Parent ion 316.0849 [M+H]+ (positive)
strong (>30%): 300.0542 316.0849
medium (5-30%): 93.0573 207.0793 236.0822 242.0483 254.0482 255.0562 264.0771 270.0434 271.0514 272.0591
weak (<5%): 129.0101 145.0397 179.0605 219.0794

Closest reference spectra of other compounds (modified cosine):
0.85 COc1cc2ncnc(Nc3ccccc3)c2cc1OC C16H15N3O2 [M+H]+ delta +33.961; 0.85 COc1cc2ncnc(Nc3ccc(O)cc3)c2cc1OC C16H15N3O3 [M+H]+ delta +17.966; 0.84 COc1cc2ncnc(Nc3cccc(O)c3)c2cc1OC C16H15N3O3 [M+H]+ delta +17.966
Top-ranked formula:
C16H14ClN3O2
Major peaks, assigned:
300.0542 C15H11ClN3O2+; 272.0591 C14H11ClN3O+; 270.0434 C14H9ClN3O+; 264.0771 C15H10N3O2+; 254.0482 C14H9ClN3+; 242.0483 C13H9ClN3+; 236.0822 C14H10N3O+; 93.0573 C6H7N+
Name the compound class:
Benzodiazines
Exam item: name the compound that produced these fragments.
Tyrphostin
Inferred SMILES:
N(c1cccc(Cl)c1)c1ncnc2cc(OC)c(OC)cc12
Which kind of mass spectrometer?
Orbitrap ID-X, MSn scans merged into one pseudo-MS2
Collision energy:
NCE 20/40/60 merged
